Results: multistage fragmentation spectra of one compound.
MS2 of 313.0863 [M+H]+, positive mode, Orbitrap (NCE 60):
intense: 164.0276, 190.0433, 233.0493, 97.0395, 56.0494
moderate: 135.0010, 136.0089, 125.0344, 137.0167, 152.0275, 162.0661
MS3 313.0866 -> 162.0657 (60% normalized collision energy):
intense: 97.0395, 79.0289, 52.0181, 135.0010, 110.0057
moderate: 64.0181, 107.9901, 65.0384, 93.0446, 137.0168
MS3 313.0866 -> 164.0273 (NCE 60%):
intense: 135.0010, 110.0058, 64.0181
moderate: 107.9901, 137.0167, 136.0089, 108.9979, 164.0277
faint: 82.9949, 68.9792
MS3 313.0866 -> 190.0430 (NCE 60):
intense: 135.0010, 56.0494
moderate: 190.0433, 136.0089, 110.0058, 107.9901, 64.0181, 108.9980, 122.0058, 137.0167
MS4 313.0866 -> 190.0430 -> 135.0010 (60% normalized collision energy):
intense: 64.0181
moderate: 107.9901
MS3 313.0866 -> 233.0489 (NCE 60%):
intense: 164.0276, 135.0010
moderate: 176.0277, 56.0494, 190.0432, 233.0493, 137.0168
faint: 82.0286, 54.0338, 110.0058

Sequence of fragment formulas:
C14H13N6OS+ -(C6H5N3S)-> C8H8N3O+
C14H13N6OS+ -(C7H7N3O)-> C7H6N3S+
C14H13N6OS+ -(C5H5N3O)-> C9H8N3S+ -(C3H5N)-> C6H3N2S+
C14H13N6OS+ -(C4H4N2)-> C10H9N4OS+
Formula	C14H12N6OS
Smiles	O=C(NC1CN(c2ncnc3ccsc23)C1)c1cnccn1
